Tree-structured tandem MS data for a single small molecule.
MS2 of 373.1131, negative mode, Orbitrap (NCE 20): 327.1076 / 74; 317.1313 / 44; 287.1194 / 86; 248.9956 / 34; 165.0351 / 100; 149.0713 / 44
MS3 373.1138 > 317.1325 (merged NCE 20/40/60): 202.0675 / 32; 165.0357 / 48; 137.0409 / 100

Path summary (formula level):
C17H20ClF2N2O3- -(ClFH2)-> C17H18FN2O3-
Adduct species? [M+Cl]-
Proposed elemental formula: C17H20F2N2O3
Molecular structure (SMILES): CC(C)N1C(=O)CCC1C(=O)NC1(c2c(F)cccc2F)COC1
